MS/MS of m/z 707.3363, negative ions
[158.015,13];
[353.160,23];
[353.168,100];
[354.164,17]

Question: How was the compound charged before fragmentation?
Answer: [2M-H]-
Question: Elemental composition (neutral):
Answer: C16H26N4O3S
Question: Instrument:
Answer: Bruker timsTOF Pro 2
Question: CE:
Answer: 60 eV
Question: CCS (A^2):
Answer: 269.5
